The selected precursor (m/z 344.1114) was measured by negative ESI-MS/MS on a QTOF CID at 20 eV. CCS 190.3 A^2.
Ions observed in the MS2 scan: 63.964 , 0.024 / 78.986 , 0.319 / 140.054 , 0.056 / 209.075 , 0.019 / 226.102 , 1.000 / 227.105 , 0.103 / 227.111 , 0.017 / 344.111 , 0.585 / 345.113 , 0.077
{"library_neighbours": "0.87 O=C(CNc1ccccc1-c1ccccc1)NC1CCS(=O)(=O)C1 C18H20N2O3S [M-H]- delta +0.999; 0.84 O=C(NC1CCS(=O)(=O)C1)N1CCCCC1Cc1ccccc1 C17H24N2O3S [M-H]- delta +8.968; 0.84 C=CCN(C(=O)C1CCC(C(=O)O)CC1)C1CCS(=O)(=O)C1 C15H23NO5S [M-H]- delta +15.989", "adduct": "[M-H]-", "candidate_formulas": "C14H23N3O3S2 (+1.7 ppm), C16H22Cl2FN3 (+3.5 ppm), C9H15F4N7O3 (+4.1 ppm), C17H14F3N5 (-4.2 ppm); 69 CHNOPSFCl formulas within 10 ppm", "formula": "C14H23N3O3S2", "fragments": "226.102 C10H16N3OS-, 140.054 C7H10NS-, 78.986 CH3O2S-", "smiles": "c1(C(C)NC(=O)NC2CCS(=O)(=O)C2)nc(C(C)(C)C)cs1"}
